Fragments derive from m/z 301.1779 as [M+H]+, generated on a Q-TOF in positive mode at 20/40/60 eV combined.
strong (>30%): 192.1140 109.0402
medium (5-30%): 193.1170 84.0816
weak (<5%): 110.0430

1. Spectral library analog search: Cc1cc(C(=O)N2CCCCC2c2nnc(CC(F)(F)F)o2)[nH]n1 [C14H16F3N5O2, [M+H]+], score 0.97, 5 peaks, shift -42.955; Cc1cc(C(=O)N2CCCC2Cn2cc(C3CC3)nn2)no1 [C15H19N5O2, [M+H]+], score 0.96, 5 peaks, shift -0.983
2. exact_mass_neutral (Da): 300.1699
3. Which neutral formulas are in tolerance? C17H23F3O (+1.7 ppm), C15H20N6O (+2.5 ppm), C14H27F3OS (-9.5 ppm); 22 CHNOPSFCl formulas within 10 ppm
4. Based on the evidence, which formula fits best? C15H20N6O
5. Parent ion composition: C15H21N6O+
6. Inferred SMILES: n1nn(CC2CCCN2C(=O)c2cc(C)n[nH]2)cc1C1CC1
7. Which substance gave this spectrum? 4-cyclopropyl-1-{[(2S)-1-(3-methyl-1H-pyrazole-5-carbonyl)pyrrolidin-2-yl]methyl}-1H-1,2,3-triazole
